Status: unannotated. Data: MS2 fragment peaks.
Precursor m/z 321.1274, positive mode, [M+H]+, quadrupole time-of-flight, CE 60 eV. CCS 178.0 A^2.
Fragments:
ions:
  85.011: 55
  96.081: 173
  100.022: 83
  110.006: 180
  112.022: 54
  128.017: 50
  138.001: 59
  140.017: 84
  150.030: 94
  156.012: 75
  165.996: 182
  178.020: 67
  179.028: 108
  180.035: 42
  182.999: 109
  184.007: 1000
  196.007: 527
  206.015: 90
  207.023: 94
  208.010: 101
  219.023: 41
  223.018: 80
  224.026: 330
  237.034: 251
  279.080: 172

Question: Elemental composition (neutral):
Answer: C16H20N2O3S
Question: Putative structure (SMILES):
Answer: Cc1c(C(=O)OC(C)C)sc2nc3n(c(=O)c12)CCCCC3
